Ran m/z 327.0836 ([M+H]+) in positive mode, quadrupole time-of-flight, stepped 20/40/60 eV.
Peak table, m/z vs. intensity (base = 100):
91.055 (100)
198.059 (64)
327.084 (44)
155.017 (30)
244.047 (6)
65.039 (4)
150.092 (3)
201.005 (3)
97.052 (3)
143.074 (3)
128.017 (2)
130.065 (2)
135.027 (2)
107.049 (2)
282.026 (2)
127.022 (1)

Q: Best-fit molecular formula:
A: C14H18N2O3S2
Q: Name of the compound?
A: N,N-dimethyl-3-({[(5-methyl-1,2-oxazol-3-yl)methyl]sulfanyl}methyl)benzene-1-sulfonamide
Q: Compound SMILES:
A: Cc1cc(CSCc2cccc(S(=O)(=O)N(C)C)c2)no1
